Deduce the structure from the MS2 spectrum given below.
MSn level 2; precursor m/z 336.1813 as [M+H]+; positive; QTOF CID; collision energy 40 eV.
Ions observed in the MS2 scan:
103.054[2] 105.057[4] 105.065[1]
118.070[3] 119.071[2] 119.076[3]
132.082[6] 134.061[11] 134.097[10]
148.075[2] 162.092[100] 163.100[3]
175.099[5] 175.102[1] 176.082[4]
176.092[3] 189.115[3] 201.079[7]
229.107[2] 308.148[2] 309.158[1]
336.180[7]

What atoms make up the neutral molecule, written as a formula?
C19H21N5O
Any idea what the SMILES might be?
CCN(C)c1ccc(C(=O)Nc2ccc(-c3nncn3C)cc2)cc1
Name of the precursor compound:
4-[ethyl(methyl)amino]-N-[4-(4-methyl-4H-1,2,4-triazol-3-yl)phenyl]benzamide
